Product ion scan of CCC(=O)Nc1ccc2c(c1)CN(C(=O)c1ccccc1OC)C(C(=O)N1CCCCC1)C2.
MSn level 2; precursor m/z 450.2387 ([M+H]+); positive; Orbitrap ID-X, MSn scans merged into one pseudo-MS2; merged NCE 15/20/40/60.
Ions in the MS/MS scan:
365.149 50 C21H21N2O4+
337.155 31 C20H21N2O3+
135.044 100 C8H7O2+
105.045 4
95.049 10 C6H7O+
92.026 13 C6H4O+
79.054 3 C6H7+
77.038 17 C6H5+
64.031 4 C5H4+
51.023 10 C4H3+
